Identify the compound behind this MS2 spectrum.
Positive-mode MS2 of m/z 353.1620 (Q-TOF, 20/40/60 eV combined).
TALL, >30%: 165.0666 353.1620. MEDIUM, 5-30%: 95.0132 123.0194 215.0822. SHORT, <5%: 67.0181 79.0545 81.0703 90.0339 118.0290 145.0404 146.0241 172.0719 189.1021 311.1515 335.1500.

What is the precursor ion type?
[M+H]+
Composition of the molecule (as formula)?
C19H20N4O3
Give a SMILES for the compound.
CCCn1nc(C(=O)Nc2cccc(-c3nc(C)c(C)o3)c2)ccc1=O
